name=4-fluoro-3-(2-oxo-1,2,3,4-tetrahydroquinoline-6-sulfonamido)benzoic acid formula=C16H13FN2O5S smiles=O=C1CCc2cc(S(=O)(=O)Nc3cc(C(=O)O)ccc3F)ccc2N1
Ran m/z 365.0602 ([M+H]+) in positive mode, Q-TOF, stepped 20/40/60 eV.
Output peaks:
118.066/44;138.036/43 "C7H5FNO+";146.061/76;147.068/100;162.056/57;210.023/75;347.051/58 "C16H12FN2O4S+";365.060/56 "C16H14FN2O5S+"
